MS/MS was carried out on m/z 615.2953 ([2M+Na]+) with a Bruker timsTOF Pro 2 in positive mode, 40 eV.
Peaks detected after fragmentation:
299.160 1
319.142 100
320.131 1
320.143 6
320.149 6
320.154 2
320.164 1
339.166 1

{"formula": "C18H20N2O2", "fragments": "319.142 C18H20N2NaO2+"}
